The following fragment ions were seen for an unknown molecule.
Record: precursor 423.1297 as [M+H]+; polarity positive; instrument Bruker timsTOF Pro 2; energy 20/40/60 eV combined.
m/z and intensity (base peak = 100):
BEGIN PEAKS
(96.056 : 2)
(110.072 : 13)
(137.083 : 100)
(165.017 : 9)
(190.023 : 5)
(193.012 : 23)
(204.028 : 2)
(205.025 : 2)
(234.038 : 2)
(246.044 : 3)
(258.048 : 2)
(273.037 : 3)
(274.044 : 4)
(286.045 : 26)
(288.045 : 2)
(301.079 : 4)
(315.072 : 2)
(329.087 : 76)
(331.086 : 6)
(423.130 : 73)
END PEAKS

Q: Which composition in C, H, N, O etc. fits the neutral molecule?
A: C22H19FN4O2S
Q: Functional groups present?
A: amide; benzene ring; thiophene; aryl fluoride
Q: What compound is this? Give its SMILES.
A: Cc1nnc2n1CCN(C(=O)c1sc3cccc(F)c3c1COc1ccccc1)C2
